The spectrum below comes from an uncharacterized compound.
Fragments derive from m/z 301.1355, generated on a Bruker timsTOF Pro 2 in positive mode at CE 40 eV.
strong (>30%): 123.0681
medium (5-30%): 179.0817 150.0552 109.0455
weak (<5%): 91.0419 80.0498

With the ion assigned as [M+H]+, the free molecule has mass 301.1355 - 1.0073 = 300.1282.
Taking C17H17FN2O2 from the 34 candidates at 10 ppm (+2.7 ppm error, RDBE 10).
Breaking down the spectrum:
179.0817 C9H11N2O2+, loss of C8H7F
150.0552 C8H8NO2+, loss of C9H10FN
123.0681 C7H9NO+, loss of C10H9FNO
109.0455 C7H6F+, loss of C10H12N2O2; fluorobenzyl
91.0419 C6H5N+, loss of C11H13FNO2
Fragment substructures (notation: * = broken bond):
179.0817 *CN(*)C(=O)Cc1ccc(OC)cn1
150.0552 *C(=O)Cc1ccc(OC)cn1
123.0681 *Cc1ccc(OC)cn1
109.0455 *C(*)c1ccccc1F
With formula C17H17FN2O2, the structure that explains the spectrum is COc1ccc(CC(=O)N2CCC2c2ccccc2F)nc1.
